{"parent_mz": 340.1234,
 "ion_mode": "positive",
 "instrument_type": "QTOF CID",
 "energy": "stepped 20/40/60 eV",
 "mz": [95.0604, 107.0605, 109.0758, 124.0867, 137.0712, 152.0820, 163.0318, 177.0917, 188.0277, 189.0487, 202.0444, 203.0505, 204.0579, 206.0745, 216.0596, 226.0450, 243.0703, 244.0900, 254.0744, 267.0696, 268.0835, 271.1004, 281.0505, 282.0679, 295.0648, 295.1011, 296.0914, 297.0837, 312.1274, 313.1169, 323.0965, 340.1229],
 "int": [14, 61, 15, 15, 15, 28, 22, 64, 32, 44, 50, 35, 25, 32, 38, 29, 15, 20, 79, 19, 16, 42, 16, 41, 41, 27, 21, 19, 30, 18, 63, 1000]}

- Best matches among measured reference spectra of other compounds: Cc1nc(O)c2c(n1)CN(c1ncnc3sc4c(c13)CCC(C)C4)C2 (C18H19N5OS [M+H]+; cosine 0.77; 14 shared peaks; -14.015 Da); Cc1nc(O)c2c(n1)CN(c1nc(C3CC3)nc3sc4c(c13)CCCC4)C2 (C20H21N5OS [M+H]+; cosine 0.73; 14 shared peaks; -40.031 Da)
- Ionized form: [M+H]+
- Monoisotopic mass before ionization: 339.1154
- Which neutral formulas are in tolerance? C15H24Cl2FNO2 (-2.0 ppm), C17H17N5OS (+2.2 ppm), C12H23FN3O3PS (-6.1 ppm), C18H18N3O2P (+7.3 ppm), C14H27ClNO2PS (-8.1 ppm); 63 CHNOPSFCl formulas within 10 ppm
- Molecular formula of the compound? C17H17N5OS
- Which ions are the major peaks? 323.0965 C17H15N4OS+, 295.0648 C15H11N4OS+, 202.0444 C10H8N3S+, 189.0487 C10H9N2S+, 107.0605 C6H7N2+
- Best-matching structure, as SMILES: Cc1nc(O)c2c(n1)CN(c1ncnc3sc4c(c13)CCCC4)C2
